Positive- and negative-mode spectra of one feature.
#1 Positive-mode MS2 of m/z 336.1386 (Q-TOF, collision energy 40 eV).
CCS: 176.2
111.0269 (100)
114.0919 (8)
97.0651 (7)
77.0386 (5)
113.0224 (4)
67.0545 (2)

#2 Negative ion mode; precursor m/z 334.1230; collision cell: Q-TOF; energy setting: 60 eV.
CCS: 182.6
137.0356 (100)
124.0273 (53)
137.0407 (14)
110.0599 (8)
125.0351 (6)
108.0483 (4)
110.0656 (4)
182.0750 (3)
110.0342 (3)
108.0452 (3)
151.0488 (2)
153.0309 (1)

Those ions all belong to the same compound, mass 335.1313 from 336.1386 as [M+H]+; 335.1303 from 334.1230 as [M-H]-.
Formula: C16H21N3O3S
Fragments: from the [M+H]+ precursor, 114.0919 C6H12NO+, 111.0269 C6H7S+, 97.0651 C6H9O+, 77.0386 C6H5+
Smiles: Cc1noc(C(NC(=O)C(C)c2ccsc2)C2CCOCC2)n1
